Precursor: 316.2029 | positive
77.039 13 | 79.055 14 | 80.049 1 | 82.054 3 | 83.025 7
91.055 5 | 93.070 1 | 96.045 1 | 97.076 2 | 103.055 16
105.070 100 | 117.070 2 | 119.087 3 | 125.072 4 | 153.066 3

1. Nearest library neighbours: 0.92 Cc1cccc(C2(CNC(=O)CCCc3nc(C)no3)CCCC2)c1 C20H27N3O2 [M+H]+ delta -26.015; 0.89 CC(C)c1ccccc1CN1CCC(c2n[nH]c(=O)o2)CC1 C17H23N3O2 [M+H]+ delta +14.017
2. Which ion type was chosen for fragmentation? [M+H]+
3. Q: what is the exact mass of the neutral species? 315.1947
4. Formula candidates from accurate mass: C18H25N3O2 (+3.0 ppm), C12H27F2N3O4 (-4.2 ppm), C15H26F5N (-9.3 ppm), C23H25N (-9.8 ppm); 19 CHNOPSFCl formulas within 10 ppm
5. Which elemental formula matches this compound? C18H25N3O2
6. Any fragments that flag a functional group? 77.039 = phenyl
7. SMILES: Cc1noc(CCCC(=O)NCC(C)(C)c2ccccc2C)n1
8. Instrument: Bruker timsTOF Pro 2
9. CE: 60 eV
10. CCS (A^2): 176.9
